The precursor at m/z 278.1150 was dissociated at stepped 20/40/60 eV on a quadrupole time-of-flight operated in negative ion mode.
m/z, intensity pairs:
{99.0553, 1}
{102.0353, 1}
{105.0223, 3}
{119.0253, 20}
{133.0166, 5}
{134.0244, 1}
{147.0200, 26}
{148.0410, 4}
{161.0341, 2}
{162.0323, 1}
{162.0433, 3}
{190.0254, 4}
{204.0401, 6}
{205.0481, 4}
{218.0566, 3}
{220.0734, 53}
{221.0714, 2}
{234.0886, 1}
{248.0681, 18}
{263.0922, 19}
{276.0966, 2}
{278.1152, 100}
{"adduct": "[M-H]-", "formula": "C13H17N3O4", "smiles": "c1cc(OC)c(OC)cc1-c1noc(NCC(C)O)n1"}
